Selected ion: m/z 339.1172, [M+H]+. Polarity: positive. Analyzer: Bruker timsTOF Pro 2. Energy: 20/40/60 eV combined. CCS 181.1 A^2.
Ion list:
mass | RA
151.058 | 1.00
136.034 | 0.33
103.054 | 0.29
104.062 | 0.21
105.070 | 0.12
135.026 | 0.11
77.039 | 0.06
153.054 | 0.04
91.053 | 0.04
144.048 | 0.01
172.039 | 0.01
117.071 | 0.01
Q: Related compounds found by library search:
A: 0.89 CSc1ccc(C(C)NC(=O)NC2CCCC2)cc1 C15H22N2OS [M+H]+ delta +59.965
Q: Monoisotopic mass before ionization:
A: 338.1089
Q: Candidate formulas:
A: C19H18N2O2S (+3.0 ppm), C12H18F3N4O2P (-6.0 ppm), C16H22N2O2S2 (-6.9 ppm), C24H18S (-8.9 ppm); 79 CHNOPSFCl formulas within 10 ppm
Q: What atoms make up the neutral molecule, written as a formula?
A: C19H18N2O2S
Q: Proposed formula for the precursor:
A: C19H19N2O2S+
Q: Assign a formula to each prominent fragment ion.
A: 151.058 C9H11S+, 136.034 C8H8S+, 135.026 C8H7S+, 105.070 C8H9+, 104.062 C8H8+, 103.054 C8H7+, 91.053 C7H7+, 77.039 C6H5+
Q: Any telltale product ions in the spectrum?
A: 91.053 = benzyl/tropylium, 77.039 = phenyl
Q: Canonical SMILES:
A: CSCC(NC(=O)c1cc2ccccc2c(=O)[nH]1)c1ccccc1
